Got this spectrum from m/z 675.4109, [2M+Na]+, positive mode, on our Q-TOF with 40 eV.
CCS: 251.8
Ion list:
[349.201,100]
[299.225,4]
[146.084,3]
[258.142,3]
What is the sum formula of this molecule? C19H26N4O
Parent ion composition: C38H52N8NaO2+
Common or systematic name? 3-benzyl-4-{[1-(propan-2-yl)-1H-pyrazol-3-yl]methyl}-1,4-diazepan-2-one
Write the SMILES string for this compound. C1CCN(Cc2ccn(C(C)C)n2)C(Cc2ccccc2)C(=O)N1
